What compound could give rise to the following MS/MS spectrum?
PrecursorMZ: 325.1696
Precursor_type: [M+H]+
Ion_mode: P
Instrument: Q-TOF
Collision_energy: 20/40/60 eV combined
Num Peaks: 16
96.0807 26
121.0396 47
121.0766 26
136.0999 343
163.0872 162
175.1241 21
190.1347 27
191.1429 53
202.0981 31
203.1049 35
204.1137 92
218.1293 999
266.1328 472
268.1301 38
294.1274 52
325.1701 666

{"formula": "C15H24N4O2S", "smiles": "CNC(=O)C(CCSC)NC(=O)c1cnc2n1CCCC2C"}
